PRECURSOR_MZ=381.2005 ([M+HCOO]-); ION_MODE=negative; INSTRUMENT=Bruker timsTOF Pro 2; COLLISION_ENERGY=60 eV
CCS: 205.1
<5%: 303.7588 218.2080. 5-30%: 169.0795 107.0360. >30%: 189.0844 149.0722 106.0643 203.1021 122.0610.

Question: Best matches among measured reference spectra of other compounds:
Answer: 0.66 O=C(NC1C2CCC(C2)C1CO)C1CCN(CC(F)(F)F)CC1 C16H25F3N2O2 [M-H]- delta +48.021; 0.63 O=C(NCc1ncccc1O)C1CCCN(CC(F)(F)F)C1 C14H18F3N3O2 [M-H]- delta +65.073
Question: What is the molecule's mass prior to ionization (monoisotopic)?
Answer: 336.2025
Question: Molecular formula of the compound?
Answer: C16H27F3N2O2
Question: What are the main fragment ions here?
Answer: 189.0844 C8H11F2N2O-, 149.0722 C8H9N2O-, 122.0610 C7H8NO-, 106.0643 C7H8N-
Question: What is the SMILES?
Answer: O=C(NCC1(O)CCCCCC1)C1CCN(CC(F)(F)F)CC1
